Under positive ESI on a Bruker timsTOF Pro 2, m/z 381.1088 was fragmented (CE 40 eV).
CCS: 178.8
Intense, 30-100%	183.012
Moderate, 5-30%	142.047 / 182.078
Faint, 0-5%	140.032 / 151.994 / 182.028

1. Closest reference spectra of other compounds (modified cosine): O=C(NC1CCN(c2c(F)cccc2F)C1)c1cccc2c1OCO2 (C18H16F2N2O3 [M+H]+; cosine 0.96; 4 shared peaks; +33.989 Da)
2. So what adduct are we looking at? [M+H]+
3. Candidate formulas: C18H18F2N2O3S (+2.4 ppm), C26H17FS (-5.2 ppm), C20H25ClOS2 (-5.3 ppm), C14H21ClN2O8 (+7.6 ppm), C11H26Cl2N4O4S (-9.6 ppm); 165 CHNOPSFCl formulas within 10 ppm
4. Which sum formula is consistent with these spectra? C18H18F2N2O3S
5. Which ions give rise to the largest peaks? 183.012 C8H7O3S+, 182.078 C10H10F2N+, 142.047 C7H6F2N+, 140.032 C7H4F2N+
6. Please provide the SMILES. c1(N2CCC(NC(=O)c3ccccc3S(C)(=O)=O)C2)c(F)cccc1F
7. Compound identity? N-[1-(2,6-difluorophenyl)pyrrolidin-3-yl]-2-methanesulfonylbenzamide
